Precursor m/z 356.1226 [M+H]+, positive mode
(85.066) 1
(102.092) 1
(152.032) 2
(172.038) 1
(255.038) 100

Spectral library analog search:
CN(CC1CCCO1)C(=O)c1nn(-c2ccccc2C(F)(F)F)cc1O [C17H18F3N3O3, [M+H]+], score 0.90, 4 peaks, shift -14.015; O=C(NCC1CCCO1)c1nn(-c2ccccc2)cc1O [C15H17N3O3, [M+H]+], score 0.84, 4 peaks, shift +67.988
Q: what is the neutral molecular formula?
C16H16F3N3O3
Annotate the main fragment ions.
255.038 C11H6F3N2O2+
Structure, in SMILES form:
O=C(NCC1CCCO1)c1nn(-c2ccccc2C(F)(F)F)cc1O
Which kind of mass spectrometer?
Bruker timsTOF Pro 2
Energy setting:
40 eV
Collision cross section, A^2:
179.1
